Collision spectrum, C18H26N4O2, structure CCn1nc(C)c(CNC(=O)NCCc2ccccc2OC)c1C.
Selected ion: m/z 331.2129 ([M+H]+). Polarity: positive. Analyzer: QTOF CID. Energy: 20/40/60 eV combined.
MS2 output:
ABUNDANT at m/z 331.2130 [C18H27N4O2+] 137.1078 [C8H13N2+] 125.1077 [C7H13N2+] 109.0763 [C6H9N2+].
LESS ABUNDANT at m/z 180.1137 [C9H14N3O+] 97.0761 [C5H9N2+].
LOW ABUNDANCE at m/z 152.0824 [C7H10N3O+] 135.0816 [C9H11O+] 68.0495.
CCS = 180.8
